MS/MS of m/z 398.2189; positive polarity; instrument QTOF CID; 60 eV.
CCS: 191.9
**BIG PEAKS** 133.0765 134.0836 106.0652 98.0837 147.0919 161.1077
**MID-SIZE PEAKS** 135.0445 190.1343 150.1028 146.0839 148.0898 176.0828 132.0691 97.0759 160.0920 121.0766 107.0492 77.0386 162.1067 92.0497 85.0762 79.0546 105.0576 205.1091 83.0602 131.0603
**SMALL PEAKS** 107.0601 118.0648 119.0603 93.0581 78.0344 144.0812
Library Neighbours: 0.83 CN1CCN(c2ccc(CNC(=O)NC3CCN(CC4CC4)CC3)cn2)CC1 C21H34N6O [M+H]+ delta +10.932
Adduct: [M+H]+
Candidate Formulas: C21H27N5O3 (+0.6 ppm), C15H33Cl2N7O (-1.9 ppm), C21H30ClF2N3 (+5.0 ppm); 55 CHNOPSFCl formulas within 10 ppm
Formula: C21H27N5O3
Diagnostic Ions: 135.0445 = methylenedioxybenzyl or methoxybenzoyl
Rdbe: 11
Smiles: COc1cccc(C(=O)NCC(=O)NCc2ccc(N3CCN(C)CC3)nc2)c1
